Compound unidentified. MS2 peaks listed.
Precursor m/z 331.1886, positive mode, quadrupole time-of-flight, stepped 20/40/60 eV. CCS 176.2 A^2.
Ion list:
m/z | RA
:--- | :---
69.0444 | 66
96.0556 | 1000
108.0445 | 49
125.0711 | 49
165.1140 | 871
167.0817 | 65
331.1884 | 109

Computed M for [M+H]+: 331.1886 - 1.0073 = 330.1813
formula_candidates=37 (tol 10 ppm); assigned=C16H22N6O2; error=+2.7 ppm; rdbe=9
My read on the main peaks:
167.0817 C8H11N2O2+, loss of C8H12N4
165.1140 C8H13N4+, loss of C8H10N2O2
125.0711 C6H9N2O+, loss of C10H14N4O
108.0445 C6H6NO+, loss of C10H17N5O
96.0556 C4H6N3+, loss of C12H17N3O2
Bond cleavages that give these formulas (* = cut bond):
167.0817 *Oc1ccnc(CNC(C)=O)c1
165.1140 *C1CCN(Cc2cnn(C)n2)C1
125.0711 *NCc1cc(O*)ccn1
108.0445 *Cc1cc(O*)ccn1
Output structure CC(=O)NCc1cc(OC2CCN(Cc3cnn(C)n3)C2)ccn1, formula C16H22N6O2.
